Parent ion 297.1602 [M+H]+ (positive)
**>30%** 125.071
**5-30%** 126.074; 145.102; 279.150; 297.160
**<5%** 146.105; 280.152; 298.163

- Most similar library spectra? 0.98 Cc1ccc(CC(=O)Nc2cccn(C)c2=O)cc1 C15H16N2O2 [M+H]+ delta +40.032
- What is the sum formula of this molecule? C18H20N2O2
- Compound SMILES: Cn1cccc(NC(=O)Cc2ccc3c(c2)CCCC3)c1=O
- Common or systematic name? N-(1-methyl-2-oxo-1,2-dihydropyridin-3-yl)-2-(5,6,7,8-tetrahydronaphthalen-2-yl)acetamide
- Which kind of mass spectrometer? Bruker timsTOF Pro 2
- CE: 20 eV
- Collision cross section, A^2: 173.0
